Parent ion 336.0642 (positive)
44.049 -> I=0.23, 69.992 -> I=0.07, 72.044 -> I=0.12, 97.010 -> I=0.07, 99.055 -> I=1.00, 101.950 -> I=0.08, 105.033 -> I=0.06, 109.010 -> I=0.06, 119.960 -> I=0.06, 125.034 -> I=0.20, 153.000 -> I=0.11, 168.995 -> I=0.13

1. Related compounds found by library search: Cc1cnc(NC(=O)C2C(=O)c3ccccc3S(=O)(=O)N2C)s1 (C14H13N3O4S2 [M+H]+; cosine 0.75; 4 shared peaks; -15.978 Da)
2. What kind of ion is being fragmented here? [M+H]+
3. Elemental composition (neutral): C14H13N3O5S
4. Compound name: isoxicam
5. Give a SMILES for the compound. Cc1cc(NC(=O)C2=C(O)c3ccccc3S(=O)(=O)N2C)no1
6. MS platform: Orbitrap ID-X
7. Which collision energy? NCE 60
